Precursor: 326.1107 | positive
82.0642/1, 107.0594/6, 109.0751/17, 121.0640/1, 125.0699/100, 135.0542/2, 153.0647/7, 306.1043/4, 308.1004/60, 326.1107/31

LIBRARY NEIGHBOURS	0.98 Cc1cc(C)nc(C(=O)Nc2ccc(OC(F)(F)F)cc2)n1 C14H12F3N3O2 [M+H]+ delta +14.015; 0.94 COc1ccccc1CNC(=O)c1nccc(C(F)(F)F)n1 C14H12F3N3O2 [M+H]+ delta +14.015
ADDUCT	[M+H]+
FORMULA	C15H14F3N3O2
SMILES	COc1ccc(C(F)(F)F)cc1NC(=O)c1nc(C)cc(C)n1
INSTRUMENT	Orbitrap ID-X
COLLISION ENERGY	NCE 30
